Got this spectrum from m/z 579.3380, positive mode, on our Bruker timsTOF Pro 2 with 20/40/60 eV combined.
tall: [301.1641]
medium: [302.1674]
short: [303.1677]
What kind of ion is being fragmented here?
[2M+Na]+
exact_mass_neutral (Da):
278.1743
Elemental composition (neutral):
C14H22N4O2
